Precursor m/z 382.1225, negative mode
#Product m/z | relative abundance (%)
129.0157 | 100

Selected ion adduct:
[M+HCOO]-
Neutral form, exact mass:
337.1238
Possible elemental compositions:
C16H17F2N3O3 (+1.5 ppm), C21H20ClNO (+2.8 ppm), C12H24N3O4PS (+5.3 ppm), C12H23ClF3NO4 (-7.3 ppm), C22H15N3O (+8.3 ppm); 59 CHNOPSFCl formulas within 10 ppm
Best-fit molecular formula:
C16H17F2N3O3
Top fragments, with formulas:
129.0157 C6H3F2O-
Anyone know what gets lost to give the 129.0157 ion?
C11H15N3O4
2D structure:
COc1cc(CNC(=O)NCCOc2ccc(F)c(F)c2)ccn1
Compound:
1-[2-(3,4-difluorophenoxy)ethyl]-3-[(2-methoxypyridin-4-yl)methyl]urea
Which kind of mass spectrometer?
Bruker timsTOF Pro 2
Collision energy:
20 eV
CCS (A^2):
192.9
